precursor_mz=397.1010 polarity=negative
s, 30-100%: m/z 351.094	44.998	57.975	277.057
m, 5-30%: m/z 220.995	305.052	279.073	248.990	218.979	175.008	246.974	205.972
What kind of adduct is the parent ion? [M+HCOO]-. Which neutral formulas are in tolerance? C15H20N4O2S2 (+0.1 ppm), C13H22FN2O4PS (+1.7 ppm), C10H12F4N8O2 (+2.4 ppm), C10H21ClF3N4O2P (-4.2 ppm); 57 CHNOPSFCl formulas within 5 ppm. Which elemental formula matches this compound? C15H20N4O2S2. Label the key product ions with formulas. 351.094 C15H19N4O2S2-; 44.998 CHO2-. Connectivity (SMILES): CCOC(=O)c1sc2nc(SC)nc3c2c1NCN3CCCC. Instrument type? Orbitrap ID-X, MSn scans merged into one pseudo-MS2. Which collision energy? merged NCE 15/20/40/60.
